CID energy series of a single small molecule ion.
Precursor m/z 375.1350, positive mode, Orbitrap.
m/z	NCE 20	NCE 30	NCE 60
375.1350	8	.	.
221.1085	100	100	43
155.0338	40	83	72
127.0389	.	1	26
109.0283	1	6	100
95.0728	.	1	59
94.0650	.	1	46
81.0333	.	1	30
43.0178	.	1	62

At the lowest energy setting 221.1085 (C12H14FN2O+) is the base peak; at the highest, 109.0283 (C6H5O2+) is.
1. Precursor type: [M+H]+
2. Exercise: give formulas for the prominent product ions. 221.1085 C12H14FN2O+, 155.0338 C7H7O4+, 127.0389 C6H7O3+, 109.0283 C6H5O2+, 95.0728 C6H9N+, 94.0650 C6H8N+, 81.0333 C5H5O+
3. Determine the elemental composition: C19H19FN2O5
4. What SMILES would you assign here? Fc1ccc2c(C3CCN(Cc4oc(CO)cc(=O)c4O)CC3)noc2c1
